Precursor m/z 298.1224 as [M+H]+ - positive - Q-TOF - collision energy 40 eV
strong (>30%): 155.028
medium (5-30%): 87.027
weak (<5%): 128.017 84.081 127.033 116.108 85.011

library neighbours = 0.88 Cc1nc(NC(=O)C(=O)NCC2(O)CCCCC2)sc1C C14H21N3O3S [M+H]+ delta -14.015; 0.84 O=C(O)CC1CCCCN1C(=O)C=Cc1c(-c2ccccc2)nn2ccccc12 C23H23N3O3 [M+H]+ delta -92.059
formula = C13H19N3O3S
diagnostic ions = 84.081 = tetrahydropyridinium (piperidine type)
name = N-(4,5-dimethyl-1,3-thiazol-2-yl)-2-(3-methoxypiperidin-1-yl)-2-oxoacetamide
smiles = COC1CCCN(C(=O)C(=O)Nc2nc(C)c(C)s2)C1
